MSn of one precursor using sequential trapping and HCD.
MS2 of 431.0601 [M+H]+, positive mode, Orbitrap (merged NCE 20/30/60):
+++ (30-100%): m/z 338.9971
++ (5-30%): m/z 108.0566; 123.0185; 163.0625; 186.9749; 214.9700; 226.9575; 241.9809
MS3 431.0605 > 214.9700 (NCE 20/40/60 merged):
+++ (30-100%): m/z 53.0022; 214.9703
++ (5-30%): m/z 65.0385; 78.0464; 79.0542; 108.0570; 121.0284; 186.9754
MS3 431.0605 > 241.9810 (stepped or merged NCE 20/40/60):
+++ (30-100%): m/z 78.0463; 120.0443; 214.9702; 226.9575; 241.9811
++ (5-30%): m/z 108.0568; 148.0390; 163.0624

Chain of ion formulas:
C20H20BrN2O4+ -(C12H12N2O2)-> C8H8BrO2+
C20H20BrN2O4+ -(C11H11NO2)-> C9H9BrNO2+
1. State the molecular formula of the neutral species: C20H19BrN2O4
2. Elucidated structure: COc1cc(OC)c(C=NN2C(=O)C3C(C2=O)C2C=CC3C23CC3)cc1Br
